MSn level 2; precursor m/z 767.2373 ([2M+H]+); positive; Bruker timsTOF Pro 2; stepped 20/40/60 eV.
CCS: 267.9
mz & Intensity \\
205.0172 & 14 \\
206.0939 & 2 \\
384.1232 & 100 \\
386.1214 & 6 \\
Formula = C19H18ClN5O2
Smiles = n1(CC)cnc2c(c1=O)CCN(C(=O)c1cnn(-c3cccc(Cl)c3)c1)C2
Name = 7-[1-(3-chlorophenyl)-1H-pyrazole-4-carbonyl]-3-ethyl-3H,4H,5H,6H,7H,8H-pyrido[3,4-d]pyrimidin-4-one
